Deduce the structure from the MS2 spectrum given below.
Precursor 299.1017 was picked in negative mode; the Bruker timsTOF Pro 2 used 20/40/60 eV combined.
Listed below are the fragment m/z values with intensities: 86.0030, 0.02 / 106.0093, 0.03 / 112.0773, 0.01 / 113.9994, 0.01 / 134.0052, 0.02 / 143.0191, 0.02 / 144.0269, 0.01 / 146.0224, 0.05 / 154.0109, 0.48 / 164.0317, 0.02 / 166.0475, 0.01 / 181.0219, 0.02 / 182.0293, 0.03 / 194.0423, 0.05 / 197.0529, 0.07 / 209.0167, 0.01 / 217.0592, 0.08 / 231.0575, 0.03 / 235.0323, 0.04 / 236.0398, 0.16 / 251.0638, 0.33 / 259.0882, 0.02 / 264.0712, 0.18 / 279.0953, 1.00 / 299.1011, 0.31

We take [M-H]-, so the intact neutral weighs 299.1017 + 1.0073 = 300.1090 Da.
Neutral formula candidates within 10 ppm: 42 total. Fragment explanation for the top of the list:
C9H21FN4O2S2 -0.1 ppm, 61%
C15H19F2O2P -0.3 ppm, 53%
C14H15F3N2O2 +1.4 ppm, 93%
Formula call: C14H15F3N2O2 | +1.4 ppm | RDBE 7
Fragments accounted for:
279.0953 C14H13F2N2O2-, loss of hydrogen fluoride (FH)
264.0712 C13H10F2N2O2-, loss of CH4F
251.0638 C12H9F2N2O2-, loss of C2H5F
236.0398 C11H6F2N2O2-, loss of C3H8F
154.0109 C7H2F2NO-, loss of C7H12FNO
Output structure O=C(C1CCC1)N(C)CC(=O)Nc1ccc(F)c(F)c1F, formula C14H15F3N2O2.
